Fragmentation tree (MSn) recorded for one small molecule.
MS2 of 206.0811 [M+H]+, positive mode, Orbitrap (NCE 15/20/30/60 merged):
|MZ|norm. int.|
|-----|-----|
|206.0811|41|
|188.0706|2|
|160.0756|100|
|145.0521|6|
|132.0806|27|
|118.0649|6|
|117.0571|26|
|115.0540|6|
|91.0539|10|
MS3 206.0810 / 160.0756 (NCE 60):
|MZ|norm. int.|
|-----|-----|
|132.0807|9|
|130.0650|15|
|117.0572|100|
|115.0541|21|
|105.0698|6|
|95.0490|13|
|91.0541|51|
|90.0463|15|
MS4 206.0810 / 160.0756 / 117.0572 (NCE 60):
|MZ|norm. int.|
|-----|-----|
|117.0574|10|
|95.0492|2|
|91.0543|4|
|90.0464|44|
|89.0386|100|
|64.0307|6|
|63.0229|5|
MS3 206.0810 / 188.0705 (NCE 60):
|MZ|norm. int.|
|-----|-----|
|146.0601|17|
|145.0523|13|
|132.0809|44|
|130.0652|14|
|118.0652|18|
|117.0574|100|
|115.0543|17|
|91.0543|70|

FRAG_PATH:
C11H12NO3+, minus CH2O2 gives C10H10NO+, minus C2H3O gives C8H7N+
C11H12NO3+, minus H2O gives C11H10NO2+
Formula: C11H11NO3. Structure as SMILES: CN1C(=O)CC(C(=O)O)c2ccccc21.
